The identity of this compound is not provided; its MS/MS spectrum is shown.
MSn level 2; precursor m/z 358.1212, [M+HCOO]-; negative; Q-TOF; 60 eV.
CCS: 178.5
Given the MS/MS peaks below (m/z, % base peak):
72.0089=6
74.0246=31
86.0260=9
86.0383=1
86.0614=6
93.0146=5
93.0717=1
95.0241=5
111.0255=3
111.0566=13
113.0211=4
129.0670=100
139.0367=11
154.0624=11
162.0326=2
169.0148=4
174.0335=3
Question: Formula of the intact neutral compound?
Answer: C14H17F2N3O3
Question: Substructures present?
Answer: amide, urea, benzene ring, morpholine, aryl fluoride
Question: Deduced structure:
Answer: CC(NC(=O)N1CCOC(C(N)=O)C1)c1cccc(F)c1F
